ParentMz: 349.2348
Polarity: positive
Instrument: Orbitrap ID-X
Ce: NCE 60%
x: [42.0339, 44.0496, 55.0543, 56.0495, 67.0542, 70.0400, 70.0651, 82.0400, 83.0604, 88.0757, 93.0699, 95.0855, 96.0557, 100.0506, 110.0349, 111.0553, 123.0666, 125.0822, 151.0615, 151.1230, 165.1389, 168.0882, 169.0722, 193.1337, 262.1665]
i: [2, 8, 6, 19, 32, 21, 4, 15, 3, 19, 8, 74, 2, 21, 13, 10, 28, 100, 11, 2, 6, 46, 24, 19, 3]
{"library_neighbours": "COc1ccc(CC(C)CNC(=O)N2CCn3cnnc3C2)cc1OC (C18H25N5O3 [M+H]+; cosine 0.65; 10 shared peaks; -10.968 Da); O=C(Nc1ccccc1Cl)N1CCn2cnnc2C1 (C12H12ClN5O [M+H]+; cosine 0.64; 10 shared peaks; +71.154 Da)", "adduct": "[M+H]+", "formula": "C17H28N6O2", "precursor_ion": "C17H29N6O2+", "rdbe": "7", "smiles": "O=C(NCC1(N2CCOCC2)CCCCC1)N1CCn2cnnc2C1"}
